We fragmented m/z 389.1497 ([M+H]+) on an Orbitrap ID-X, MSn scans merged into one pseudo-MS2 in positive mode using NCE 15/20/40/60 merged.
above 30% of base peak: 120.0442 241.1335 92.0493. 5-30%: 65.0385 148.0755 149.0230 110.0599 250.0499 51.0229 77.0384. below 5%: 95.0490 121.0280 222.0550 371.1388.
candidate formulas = C14H22FN6O4P (0.0 ppm), C23H20N2O4 (+0.3 ppm), C18H21ClN6O2 (+2.5 ppm); 67 CHNOPSFCl formulas within 5 ppm
formula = C23H20N2O4
diagnostic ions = 77.0384 = phenyl
smiles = CCN(C(=O)c1cccc(NC(=O)c2ccccc2C(=O)O)c1)c1ccccc1
name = 2-({3-[(ETHYLANILINO)CARBONYL]ANILINO}CARBONYL)-BENZOIC ACID
